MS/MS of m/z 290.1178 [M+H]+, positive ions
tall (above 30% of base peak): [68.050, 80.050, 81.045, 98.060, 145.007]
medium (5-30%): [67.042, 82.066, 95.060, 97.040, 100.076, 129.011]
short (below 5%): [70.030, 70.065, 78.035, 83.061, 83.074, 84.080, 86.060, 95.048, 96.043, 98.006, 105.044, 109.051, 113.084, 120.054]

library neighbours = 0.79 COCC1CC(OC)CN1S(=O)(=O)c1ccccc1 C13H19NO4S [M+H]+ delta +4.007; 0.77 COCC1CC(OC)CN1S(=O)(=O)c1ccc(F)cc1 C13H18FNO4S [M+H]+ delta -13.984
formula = C11H19N3O4S
smiles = S(=O)(=O)(c1cnn(C)c1)N1CC(OC)CC1COC
instrument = Bruker timsTOF Pro 2
collision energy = 60 eV
ccs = 157.2
